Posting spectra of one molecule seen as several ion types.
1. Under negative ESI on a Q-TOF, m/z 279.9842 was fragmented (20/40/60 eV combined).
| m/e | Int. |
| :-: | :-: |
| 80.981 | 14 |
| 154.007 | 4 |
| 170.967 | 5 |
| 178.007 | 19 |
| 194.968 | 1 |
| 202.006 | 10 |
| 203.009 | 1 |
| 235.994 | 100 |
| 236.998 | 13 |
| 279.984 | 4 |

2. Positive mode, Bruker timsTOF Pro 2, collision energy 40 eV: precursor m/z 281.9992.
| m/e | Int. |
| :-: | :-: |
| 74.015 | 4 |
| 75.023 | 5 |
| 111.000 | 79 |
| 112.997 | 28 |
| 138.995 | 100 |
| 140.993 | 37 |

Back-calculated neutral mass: 280.9915 from 279.9842 as [M-H]-, 280.9919 from 281.9992 as [M+H]+.
Question: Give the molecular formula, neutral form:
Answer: C12H8ClNO3S
Question: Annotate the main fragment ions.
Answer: from the [M+H]+ precursor, 138.995 C7H4ClO+, 111.000 C6H4Cl+, 75.023 C6H3+, 74.015 C6H2+
Question: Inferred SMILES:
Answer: O=C(O)c1csc(NC(=O)c2ccc(Cl)cc2)c1
